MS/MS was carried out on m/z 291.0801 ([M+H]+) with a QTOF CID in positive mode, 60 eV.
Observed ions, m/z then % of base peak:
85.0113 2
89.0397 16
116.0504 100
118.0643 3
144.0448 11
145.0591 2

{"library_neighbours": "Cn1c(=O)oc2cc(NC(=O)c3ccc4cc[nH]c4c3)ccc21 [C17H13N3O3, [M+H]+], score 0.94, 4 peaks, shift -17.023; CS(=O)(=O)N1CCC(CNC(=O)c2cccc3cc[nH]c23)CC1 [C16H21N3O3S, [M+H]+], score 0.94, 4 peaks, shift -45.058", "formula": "C14H14N2O3S", "precursor_ion": "C14H15N2O3S+", "fragments": "144.0448 C9H6NO+; 116.0504 C8H6N+", "groups": "carboxylic acid; amide; thioether; benzene ring; indole", "smiles": "C(=O)(O)C1(NC(=O)c2ccc3cc[nH]c3c2)CCSC1"}
